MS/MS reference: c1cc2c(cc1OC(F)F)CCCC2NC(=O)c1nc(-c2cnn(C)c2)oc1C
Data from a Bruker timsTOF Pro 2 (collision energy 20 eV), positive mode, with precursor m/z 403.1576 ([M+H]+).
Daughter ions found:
129.0704[0.06] C10H9+; 147.0805[0.07] C10H11O+; 149.0765[0.04] C10H10F+; 189.0780[0.09]; 190.0611[0.17] C9H8N3O2+
197.0809[0.03] C11H9N4+; 207.0882[0.18]; 228.1045[0.04]; 335.1512[1.00]; 363.1461[0.03] C20H19N4O3+
383.1517[0.12] C20H20FN4O3+; 403.1567[0.66] C20H21F2N4O3+
